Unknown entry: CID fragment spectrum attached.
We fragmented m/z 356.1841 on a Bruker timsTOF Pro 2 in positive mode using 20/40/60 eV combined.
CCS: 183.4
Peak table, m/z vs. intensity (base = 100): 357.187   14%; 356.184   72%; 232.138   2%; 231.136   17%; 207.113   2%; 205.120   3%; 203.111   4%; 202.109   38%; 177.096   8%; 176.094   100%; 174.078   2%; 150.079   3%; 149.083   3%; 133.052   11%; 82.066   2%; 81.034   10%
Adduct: [M+H]+
Formula: C17H21N7O2
Smiles: n1cc2c(N3CCN(CC(=O)NCc4ccco4)CC3)ncnc2n1C
Name: N-[(furan-2-yl)methyl]-2-(4-{1-methyl-1H-pyrazolo[3,4-d]pyrimidin-4-yl}piperazin-1-yl)acetamide
